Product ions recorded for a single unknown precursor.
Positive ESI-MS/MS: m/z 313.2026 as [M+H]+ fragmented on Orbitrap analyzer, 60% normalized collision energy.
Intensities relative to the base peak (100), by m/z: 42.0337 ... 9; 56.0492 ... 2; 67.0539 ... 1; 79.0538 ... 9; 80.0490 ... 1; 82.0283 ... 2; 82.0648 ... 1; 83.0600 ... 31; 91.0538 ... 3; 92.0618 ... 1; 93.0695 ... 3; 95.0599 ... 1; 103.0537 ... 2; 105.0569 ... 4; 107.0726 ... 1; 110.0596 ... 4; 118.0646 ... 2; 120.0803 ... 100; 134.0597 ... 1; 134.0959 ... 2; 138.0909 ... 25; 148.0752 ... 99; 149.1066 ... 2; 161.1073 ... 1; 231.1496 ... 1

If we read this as [M+H]+, the neutral should be 313.2026 - 1.0073 = 312.1953 Da.
10 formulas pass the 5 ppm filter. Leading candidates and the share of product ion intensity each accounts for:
C18H24N4O +1.0 ppm, 100%
C8H22F2N10O +2.3 ppm, 50%
C15H25FN4O2 -2.7 ppm, 100%
C16H29N2O2P -4.3 ppm, 100%
C17H29ClN2O -4.9 ppm, 66%
Tied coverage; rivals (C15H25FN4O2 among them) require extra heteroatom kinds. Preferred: C18H24N4O, +1.0 ppm, RDBE 9.
Explained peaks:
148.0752 C9H10NO+, loss of C9H15N3
120.0803 C8H10N+, loss of C10H15N3O
110.0596 C6H8NO+, loss of C12H17N3
105.0569 C7H7N+, loss of C11H18N3O
83.0600 C4H7N2+, loss of C14H18N2O
79.0538 C6H7+, loss of C12H18N4O
42.0337 C2H4N+, loss of C16H21N3O
What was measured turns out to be CN(C)c1cccc(C(=O)N2CCCCC2c2ccnn2C)c1, i.e. C18H24N4O.
